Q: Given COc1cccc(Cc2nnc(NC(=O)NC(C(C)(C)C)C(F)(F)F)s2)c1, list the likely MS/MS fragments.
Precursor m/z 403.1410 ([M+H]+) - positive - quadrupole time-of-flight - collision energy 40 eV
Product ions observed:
mass	rel_int	Annotation
222.0703	100
114.0124	36	C3H4N3S+
248.0492	14	C11H10N3O2S+
121.0652	11	C8H9O+
224.0670	6
75.0011	5
147.0684	2
Ion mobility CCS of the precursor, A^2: 199.5
